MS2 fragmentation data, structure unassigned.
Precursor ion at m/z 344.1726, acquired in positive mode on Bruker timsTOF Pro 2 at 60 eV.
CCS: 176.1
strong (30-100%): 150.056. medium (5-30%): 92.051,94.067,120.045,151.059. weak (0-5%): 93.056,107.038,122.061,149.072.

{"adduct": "[M+H]+", "neutral_mass": "343.1644", "precursor_ion": "C17H22N5O3+", "fragments": "150.056 C8H8NO2+; 122.061 C7H8NO+; 120.045 C7H6NO+; 94.067 C6H8N+; 92.051 C6H6N+", "formula": "C17H21N5O3", "rdbe": "10", "groups": "amide; methoxy; aniline nitrogen; pyridine; piperazine; pyrimidine", "smiles": "COc1ccnc(N2CCN(C(=O)c3ccc(C)n(C)c3=O)CC2)n1", "name": "3-[4-(4-methoxypyrimidin-2-yl)piperazine-1-carbonyl]-1,6-dimethyl-1,2-dihydropyridin-2-one"}
